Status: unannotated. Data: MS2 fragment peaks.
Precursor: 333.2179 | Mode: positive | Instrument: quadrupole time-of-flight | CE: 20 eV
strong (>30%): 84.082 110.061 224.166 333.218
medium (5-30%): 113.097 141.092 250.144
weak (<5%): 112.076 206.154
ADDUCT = [M+H]+
FORMULA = C19H28N2O3
NAME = 4-{[1-(2-ethyloxane-3-carbonyl)piperidin-4-yl]oxy}-3-methylpyridine
SMILES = C1CCC(C(=O)N2CCC(Oc3ccncc3C)CC2)C(CC)O1
